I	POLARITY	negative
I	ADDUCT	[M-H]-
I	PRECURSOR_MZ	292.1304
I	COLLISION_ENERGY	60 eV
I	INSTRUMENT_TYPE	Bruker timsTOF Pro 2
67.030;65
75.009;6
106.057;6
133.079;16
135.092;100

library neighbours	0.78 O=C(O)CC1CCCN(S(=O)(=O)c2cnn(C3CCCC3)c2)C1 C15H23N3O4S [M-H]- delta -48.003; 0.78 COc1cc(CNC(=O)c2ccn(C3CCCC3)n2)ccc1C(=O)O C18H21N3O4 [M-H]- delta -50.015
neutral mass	293.1376
formula	C14H19N3O4
precursor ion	C14H18N3O4-
groups	carboxylic acid, amide, pyrazole
smiles	O=C(NC1CCOC1C(=O)O)c1ccn(C2CCCC2)n1
name	rac-(2R,3S)-3-(1-cyclopentyl-1H-pyrazole-3-amido)oxolane-2-carboxylic acid
